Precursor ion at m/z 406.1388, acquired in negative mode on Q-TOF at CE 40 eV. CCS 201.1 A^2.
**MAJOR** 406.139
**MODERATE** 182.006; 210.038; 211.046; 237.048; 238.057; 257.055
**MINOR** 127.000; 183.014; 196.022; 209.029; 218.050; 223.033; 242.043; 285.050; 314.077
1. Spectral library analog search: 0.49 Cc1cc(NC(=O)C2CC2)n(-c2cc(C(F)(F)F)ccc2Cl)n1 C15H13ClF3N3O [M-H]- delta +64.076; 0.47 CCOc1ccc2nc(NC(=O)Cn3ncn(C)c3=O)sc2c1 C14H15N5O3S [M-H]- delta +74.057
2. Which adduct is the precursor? [M-H]-
3. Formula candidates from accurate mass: C11H22F4N7O3P (+0.7 ppm), C20H20F3N3O3 (+1.0 ppm), C17H30ClN3O2S2 (-1.8 ppm), C22H21N3O5 (-5.0 ppm), C15H21N9O3S (-6.7 ppm); 146 CHNOPSFCl formulas within 10 ppm
4. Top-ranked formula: C20H20F3N3O3
5. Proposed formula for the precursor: C20H19F3N3O3-
6. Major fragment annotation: 257.055 C11H8F3N2O2-, 237.048 C11H7F2N2O2-, 183.014 C8H3F2NO2-, 182.006 C8H2F2NO2-
7. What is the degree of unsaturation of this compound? 11
8. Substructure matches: amide, phenol, urea, benzene ring, piperazine, aryl fluoride
9. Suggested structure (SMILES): CN(Cc1ccccc1)C(=O)N1CCN(C(=O)c2cc(F)c(F)c(O)c2F)CC1
10. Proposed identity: N-benzyl-N-methyl-4-(2,4,5-trifluoro-3-hydroxybenzoyl)piperazine-1-carboxamide
